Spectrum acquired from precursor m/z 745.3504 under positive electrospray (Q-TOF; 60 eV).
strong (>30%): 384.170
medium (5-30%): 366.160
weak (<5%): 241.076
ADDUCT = [2M+Na]+
FORMULA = C19H24FN3O3
